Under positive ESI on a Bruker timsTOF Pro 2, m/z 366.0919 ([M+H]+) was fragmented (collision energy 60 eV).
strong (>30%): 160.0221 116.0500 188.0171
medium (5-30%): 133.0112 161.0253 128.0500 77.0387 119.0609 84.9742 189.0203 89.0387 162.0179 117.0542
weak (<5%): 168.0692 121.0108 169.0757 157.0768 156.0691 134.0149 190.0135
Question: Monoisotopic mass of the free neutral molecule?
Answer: 365.0834
Question: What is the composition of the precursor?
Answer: C19H16N3O3S+
Question: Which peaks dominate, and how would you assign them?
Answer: 188.0171 C10H6NOS+; 162.0179 C8H4NO3+; 160.0221 C9H6NS+; 128.0500 C9H6N+; 119.0609 C7H7N2+; 116.0500 C8H6N+; 89.0387 C7H5+; 77.0387 C6H5+
Question: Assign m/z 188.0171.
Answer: C10H6NOS+
Question: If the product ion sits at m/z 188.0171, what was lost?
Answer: C9H10N2O2
Question: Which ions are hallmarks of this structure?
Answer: 77.0387 = phenyl
Question: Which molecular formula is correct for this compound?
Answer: C19H15N3O3S
Question: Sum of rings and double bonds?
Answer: 14
Question: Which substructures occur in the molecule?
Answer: amide, carbamate, benzene ring, thiazole
Question: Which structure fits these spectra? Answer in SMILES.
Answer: O=C(Nc1ccccc1N1CCOC1=O)c1csc(-c2ccccc2)n1
